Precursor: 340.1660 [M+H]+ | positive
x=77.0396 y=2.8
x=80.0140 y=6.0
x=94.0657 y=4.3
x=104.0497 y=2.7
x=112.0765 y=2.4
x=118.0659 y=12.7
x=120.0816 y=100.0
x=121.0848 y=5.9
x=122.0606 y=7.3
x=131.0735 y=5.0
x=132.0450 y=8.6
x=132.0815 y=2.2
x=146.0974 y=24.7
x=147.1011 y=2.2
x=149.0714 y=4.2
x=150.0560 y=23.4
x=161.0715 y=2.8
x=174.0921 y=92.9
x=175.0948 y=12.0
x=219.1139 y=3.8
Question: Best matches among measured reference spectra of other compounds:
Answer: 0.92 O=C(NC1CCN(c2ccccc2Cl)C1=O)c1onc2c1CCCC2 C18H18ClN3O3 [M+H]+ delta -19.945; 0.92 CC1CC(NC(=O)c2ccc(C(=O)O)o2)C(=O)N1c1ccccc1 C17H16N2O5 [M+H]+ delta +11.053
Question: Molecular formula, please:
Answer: C19H21N3O3
Question: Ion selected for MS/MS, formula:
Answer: C19H22N3O3+
Question: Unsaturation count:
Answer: 11
Question: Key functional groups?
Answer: amide; lactam; benzene ring
Question: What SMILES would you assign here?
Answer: CC1CC(NC(=O)c2onc3c2CCCC3)C(=O)N1c1ccccc1
Question: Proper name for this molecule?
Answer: N-(5-methyl-2-oxo-1-phenylpyrrolidin-3-yl)-4,5,6,7-tetrahydro-2,1-benzoxazole-3-carboxamide
Question: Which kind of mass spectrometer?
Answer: Bruker timsTOF Pro 2
Question: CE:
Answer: 40 eV
Question: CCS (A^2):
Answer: 185.6
